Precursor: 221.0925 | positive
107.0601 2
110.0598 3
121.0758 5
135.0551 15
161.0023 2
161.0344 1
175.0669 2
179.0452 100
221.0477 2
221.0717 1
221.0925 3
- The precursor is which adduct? [M+H]+
- MONOISOTOPIC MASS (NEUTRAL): 220.0848
- Formula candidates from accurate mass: C11H12N2O3 (+2.0 ppm), C9H14F2N2S (+2.9 ppm), C8H13FN2O4 (-3.2 ppm)
- Empirical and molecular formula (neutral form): C11H12N2O3
- What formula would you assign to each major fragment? 179.0452 C8H7N2O3+, 135.0551 C7H7N2O+
- Which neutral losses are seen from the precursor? C3H6 (propene) to 179.0452
- Which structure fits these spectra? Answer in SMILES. C(=O)(O)c1ccc2[nH]c(=O)n(C(C)C)c2c1
- MS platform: Orbitrap ID-X
- Collision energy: 30% (normalized)
